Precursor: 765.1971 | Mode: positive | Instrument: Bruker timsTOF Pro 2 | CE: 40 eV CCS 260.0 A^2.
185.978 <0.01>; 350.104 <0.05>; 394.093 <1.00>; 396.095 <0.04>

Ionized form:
[2M+Na]+
Mass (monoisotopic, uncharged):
371.1039
Neutral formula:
C16H21NO7S
Identify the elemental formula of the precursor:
C32H42N2NaO14S2+
Main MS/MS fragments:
394.093 C16H21NNaO7S+, 350.104 C15H21NNaO5S+
Molecular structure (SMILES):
COCC1(C(=O)O)CCCN1S(=O)(=O)c1cccc2c1OCCCO2
